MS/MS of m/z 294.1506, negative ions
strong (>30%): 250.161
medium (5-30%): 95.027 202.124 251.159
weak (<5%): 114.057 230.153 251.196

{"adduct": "[M-H]-", "formula": "C16H22FNO3", "fragments": "250.161 C15H21FNO-; 202.124 C13H16NO-; 114.057 C5H8NO2-", "neutral_losses": "CO2 (carbon dioxide) to 250.161", "smiles": "CCCC1(CO)CCN(C(C(=O)O)c2ccccc2F)C1", "instrument": "Bruker timsTOF Pro 2", "collision_energy": "20 eV", "ccs": "179.8"}
